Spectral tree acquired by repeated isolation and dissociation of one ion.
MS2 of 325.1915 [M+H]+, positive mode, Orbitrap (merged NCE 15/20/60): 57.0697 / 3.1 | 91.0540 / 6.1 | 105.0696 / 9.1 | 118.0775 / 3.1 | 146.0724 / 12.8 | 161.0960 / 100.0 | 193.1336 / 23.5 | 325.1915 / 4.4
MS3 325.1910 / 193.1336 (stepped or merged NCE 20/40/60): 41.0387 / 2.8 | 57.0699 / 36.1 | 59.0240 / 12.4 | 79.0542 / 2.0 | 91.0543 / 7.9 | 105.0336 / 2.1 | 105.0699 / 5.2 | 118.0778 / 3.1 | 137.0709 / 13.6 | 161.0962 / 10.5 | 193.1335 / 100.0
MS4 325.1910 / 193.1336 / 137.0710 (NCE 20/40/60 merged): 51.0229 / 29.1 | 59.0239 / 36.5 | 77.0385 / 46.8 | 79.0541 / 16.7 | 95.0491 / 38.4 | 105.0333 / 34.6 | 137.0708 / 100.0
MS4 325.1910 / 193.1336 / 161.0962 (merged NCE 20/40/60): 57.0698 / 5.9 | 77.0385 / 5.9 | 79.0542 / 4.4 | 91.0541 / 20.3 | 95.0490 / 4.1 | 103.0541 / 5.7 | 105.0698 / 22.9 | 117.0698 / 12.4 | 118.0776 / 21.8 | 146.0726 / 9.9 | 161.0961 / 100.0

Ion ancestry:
C20H25N2O2+, minus C9H8O gives C11H17N2O+, minus C4H8 gives C7H9N2O+
C20H25N2O2+, minus C9H8O gives C11H17N2O+, minus H4N2 gives C11H13O+
formula: C20H24N2O2
smiles: CC(C)(C)c1ccc(C(=O)NNC(=O)CCc2ccccc2)cc1
